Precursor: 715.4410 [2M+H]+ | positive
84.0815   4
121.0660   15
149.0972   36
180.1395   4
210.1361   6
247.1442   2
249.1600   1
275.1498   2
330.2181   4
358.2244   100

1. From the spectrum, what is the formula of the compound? C19H27N5O2
2. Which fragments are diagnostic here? 84.0815 = tetrahydropyridinium (piperidine type)
3. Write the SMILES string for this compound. COc1ccccc1CC(C)N(C)C(=O)c1cn(C2CCNCC2)nn1
4. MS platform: Bruker timsTOF Pro 2
5. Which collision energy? 20/40/60 eV combined
6. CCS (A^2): 269.4
